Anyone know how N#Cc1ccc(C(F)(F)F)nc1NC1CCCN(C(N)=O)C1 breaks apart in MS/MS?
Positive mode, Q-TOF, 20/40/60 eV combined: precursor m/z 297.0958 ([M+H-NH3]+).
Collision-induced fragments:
S above 30% of base peak: 200.043 [C8H5F3N3+], 226.059 [C10H7F3N3+], 254.090 [C12H11F3N3+] | M 5-30%: 151.009 [C7HF2N2+], 153.025 [C7H3F2N2+], 171.017 [C7H2F3N2+], 180.037 [C8H4F2N3+], 212.047, 297.096 [C13H12F3N4O+] | W below 5%: 198.027 [C8H3F3N3+], 206.053, 217.057 [C12H7F2N2+]
